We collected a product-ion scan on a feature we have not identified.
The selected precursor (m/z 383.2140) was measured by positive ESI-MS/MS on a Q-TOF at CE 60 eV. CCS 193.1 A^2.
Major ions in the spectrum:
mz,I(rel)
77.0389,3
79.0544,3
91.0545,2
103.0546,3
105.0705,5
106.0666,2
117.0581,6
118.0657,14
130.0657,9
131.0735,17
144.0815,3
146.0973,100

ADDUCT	[M+H]+
NEUTRAL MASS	382.2057
FORMULA	C23H27FN2O2
GROUPS	amide; aniline nitrogen; benzene ring; aryl fluoride
NAME	2-(2,3-dihydro-1H-indol-1-yl)-N-{[4-(4-fluorophenyl)oxan-4-yl]methyl}propanamide
SMILES	CC(C(=O)NCC1(c2ccc(F)cc2)CCOCC1)N1CCc2ccccc21
